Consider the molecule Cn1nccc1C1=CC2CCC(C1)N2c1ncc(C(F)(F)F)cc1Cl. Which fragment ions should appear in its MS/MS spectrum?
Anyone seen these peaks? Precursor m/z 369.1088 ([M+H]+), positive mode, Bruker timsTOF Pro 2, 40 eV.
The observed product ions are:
ABUNDANT (30-100%): m/z 173.1074 [C11H13N2+]	369.1089 [C17H17ClF3N4+]
LESS ABUNDANT (5-30%): m/z 91.0546 [C7H7+]	95.0608	132.0752	145.0767 [C9H9N2+]	146.0900	147.0922 [C9H11N2+]	158.0839 [C10H10N2+]	209.0091 [C7H5ClF3N2+]	247.0246 [C10H7ClF3N2+]	287.0559 [C13H11ClF3N2+]
CCS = 183.9
